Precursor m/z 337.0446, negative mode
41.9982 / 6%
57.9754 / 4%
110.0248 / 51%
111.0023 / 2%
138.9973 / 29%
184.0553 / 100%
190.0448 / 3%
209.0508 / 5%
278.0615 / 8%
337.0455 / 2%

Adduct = [M-H]-
Candidate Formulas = C8H16ClFN2O9 (-2.8 ppm), C13H14N4O3S2 (+3.4 ppm), C14H14ClF3O4 (-4.1 ppm), C13H14F4N2S2 (-4.7 ppm); 63 CHNOPSFCl formulas within 5 ppm
Formula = C13H14N4O3S2
Diagnostic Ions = 41.9982 = cyanate
Smiles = Cc1nc(NC(=S)NC(=O)c2ccco2)sc1C(=O)N(C)C
Instrument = Orbitrap ID-X
Collision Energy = NCE 20%
